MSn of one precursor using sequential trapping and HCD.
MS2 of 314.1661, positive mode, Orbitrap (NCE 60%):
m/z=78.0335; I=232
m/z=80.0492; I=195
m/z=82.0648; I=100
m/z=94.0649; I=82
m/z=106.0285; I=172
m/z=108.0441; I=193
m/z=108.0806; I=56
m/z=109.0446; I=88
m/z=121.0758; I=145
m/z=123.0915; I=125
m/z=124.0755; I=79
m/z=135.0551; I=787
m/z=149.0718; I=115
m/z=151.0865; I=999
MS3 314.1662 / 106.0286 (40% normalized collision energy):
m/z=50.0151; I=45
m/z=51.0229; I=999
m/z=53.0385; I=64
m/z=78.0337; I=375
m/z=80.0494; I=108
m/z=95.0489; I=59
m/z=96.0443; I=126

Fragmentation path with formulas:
C18H21FN3O+, minus C12H17FN2 gives C6H4NO+
adduct	[M+H]+
formula	C18H20FN3O
smiles	CN(C)c1ccc(C(=O)N2CCC(c3ccccc3F)C2)cn1
